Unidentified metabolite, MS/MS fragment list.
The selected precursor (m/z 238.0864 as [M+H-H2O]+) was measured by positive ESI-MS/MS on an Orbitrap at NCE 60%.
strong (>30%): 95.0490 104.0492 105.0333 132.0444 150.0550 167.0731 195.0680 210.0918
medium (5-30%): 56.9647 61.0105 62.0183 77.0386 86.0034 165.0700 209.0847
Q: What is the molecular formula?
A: C15H13NO3
Q: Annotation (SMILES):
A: Nc1c(CC(=O)O)cccc1C(=O)c1ccccc1
Q: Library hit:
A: Amfenac
